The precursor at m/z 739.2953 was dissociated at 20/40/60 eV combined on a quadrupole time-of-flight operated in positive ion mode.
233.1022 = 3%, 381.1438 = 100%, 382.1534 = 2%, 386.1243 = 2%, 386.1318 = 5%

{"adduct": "[2M+Na]+", "formula": "C19H22N2O5", "precursor_ion": "C38H44N4NaO10+"}
